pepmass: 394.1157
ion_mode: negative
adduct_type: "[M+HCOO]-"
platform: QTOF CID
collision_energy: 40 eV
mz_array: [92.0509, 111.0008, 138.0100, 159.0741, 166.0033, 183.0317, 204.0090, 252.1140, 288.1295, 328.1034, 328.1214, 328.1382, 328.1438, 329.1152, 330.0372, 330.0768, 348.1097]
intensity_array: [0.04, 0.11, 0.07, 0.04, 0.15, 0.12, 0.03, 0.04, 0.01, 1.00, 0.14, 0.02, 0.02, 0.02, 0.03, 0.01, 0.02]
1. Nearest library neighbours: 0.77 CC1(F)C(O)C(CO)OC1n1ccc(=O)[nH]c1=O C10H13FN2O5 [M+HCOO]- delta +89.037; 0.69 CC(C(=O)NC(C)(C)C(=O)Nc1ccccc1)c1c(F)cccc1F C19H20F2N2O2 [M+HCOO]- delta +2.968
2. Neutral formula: C15H19ClF3N3O
3. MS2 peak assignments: 328.1034 C15H17ClF2N3O-; 183.0317 C8H8ClN2O-; 159.0741 C7H9F2N2-; 111.0008 C6H4Cl-; 92.0509 C6H6N-
4. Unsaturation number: 6
5. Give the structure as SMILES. O=C(NCc1ccc(Cl)cc1)NCC1CCN(CC(F)(F)F)C1
